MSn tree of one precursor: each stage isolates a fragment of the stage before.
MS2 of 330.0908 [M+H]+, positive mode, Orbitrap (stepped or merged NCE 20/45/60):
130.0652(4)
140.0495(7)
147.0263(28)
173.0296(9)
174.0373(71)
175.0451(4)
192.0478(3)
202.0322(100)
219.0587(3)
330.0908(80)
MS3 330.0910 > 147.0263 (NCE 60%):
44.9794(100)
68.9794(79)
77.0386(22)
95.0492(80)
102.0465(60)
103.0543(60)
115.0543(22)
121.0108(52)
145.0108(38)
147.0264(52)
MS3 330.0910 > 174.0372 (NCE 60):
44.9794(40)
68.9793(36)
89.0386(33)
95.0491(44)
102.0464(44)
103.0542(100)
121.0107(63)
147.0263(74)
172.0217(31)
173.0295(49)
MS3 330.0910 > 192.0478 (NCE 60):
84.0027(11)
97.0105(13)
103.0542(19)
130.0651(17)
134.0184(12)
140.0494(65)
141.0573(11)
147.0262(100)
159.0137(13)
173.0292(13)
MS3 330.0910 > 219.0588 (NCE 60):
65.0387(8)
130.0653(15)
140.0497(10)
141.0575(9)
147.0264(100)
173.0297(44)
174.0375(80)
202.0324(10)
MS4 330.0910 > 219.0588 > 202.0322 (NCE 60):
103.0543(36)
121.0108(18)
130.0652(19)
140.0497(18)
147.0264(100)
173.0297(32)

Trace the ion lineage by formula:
C16H16N3O3S+ -(C6H8N2O3)-> C10H8NS+
C16H16N3O3S+ -(C5H5NO2)-> C11H11N2OS+ -(H3N)-> C11H8NOS+
1. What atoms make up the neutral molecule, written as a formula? C16H15N3O3S
2. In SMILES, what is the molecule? N(C(=O)c1ccc(-c2cccs2)nc1C)C1CCC(=O)NC1=O
